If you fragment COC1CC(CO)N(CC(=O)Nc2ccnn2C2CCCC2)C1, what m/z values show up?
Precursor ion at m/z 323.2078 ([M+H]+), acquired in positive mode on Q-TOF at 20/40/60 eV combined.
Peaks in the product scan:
82.0655 3 (C5H8N+); 83.0496 2 (C5H7O+); 84.0561 2 (C3H6N3+);
84.0813 3 (C5H10N+); 86.0606 5 (C4H8NO+); 94.0656 2 (C6H8N+);
112.0764 9 (C6H10NO+); 144.1027 94 (C7H14NO2+); 152.1189 4 (C8H14N3+);
255.1457 19 (C11H19N4O3+); 291.1819 4 (C15H23N4O2+); 323.2078 100 (C16H27N4O3+)
